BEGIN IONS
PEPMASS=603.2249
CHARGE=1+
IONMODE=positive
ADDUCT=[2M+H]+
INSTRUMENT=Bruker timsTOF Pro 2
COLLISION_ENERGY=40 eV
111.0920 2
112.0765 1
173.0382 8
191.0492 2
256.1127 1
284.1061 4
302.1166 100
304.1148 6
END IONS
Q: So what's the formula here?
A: C12H19N3O4S
Q: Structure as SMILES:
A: Cc1nn(C)c(C)c1S(=O)(=O)N1CC(C)C(C(=O)O)C1
